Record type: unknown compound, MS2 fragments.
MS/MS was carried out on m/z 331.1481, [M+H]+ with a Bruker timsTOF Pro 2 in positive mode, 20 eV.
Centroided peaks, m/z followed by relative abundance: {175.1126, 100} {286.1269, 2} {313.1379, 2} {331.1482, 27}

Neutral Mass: 330.1402
Precursor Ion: C18H23N2O2S+
Fragments: 175.1126 C12H15O+
Formula: C18H22N2O2S
Rdbe: 9
Groups: amide, methoxy, benzene ring, thiazole
Smiles: C(=O)(NCc1csc(C)n1)C1(c2ccc(OC)cc2)CCCC1
